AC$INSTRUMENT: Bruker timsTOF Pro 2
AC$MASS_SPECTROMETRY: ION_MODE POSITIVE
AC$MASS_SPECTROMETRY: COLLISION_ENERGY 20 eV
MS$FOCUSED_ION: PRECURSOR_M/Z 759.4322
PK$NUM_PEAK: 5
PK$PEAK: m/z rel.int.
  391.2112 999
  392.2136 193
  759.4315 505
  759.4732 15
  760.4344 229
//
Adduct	[2M+Na]+
Formula	C21H28N4O2
Rdbe	10
